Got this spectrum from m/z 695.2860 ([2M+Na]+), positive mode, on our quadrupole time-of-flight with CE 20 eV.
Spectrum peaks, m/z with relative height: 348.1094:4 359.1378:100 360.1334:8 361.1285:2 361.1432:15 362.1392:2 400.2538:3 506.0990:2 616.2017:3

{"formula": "C20H20N2O3"}
